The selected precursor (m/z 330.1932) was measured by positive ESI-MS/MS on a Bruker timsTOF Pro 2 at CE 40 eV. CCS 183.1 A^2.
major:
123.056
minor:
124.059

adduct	[M+H]+
formula	C17H23N5O2
groups	amide; piperidine; pyrazole
smiles	C(=O)(c1cn(C)nc1C)N1CCCCC1c1nnc(C2CCC2)o1
